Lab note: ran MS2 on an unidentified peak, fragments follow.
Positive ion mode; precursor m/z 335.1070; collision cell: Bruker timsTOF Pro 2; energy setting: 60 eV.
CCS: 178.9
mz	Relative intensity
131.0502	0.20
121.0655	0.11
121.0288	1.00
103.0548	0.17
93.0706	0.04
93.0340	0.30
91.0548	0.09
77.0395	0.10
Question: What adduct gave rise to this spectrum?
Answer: [M+H]+
Question: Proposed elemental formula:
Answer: C16H18N2O4S
Question: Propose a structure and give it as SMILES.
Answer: CCOC(=O)c1csc(CNC(=O)c2ccccc2OCC)n1
